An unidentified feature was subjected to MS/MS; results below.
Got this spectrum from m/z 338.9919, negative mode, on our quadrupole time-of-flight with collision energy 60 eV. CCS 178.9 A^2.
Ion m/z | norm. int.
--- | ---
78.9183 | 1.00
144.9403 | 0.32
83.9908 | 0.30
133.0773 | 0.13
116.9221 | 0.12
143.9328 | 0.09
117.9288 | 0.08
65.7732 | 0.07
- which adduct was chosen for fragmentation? [M-H]-
- Molecular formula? C12H13BrN4OS
- Structural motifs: amide, piperidine, pyrazole, thiazole, aryl bromide
- Write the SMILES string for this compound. n1ccsc1C1CCCCN1C(=O)c1[nH]ncc1Br
